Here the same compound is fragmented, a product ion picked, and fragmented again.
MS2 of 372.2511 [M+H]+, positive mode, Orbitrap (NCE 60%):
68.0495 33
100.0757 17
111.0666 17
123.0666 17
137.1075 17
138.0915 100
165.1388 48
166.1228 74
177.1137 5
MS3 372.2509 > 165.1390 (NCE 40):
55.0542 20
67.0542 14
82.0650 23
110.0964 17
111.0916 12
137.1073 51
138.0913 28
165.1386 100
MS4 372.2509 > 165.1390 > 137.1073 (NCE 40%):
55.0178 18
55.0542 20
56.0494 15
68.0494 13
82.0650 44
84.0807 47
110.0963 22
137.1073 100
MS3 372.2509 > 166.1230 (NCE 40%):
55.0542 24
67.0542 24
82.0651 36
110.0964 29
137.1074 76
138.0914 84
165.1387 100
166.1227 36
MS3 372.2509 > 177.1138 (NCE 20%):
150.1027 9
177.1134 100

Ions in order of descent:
C19H30N7O+ -(C9H13N5O)-> C10H17N2+ -(C2H4)-> C8H13N2+
C19H30N7O+ -(C9H14N6)-> C10H16NO+
C19H30N7O+ -(C10H17N3O)-> C9H13N4+
{"formula": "C19H29N7O", "smiles": "Cc1cc(C)n(Cc2nnc(N3CCC(N4CCCCC4=O)CC3)n2C)n1", "name": "1'-{5-[(3,5-dimethyl-1H-pyrazol-1-yl)methyl]-4-methyl-4H-1,2,4-triazol-3-yl}-[1,4'-bipiperidin]-2-one"}
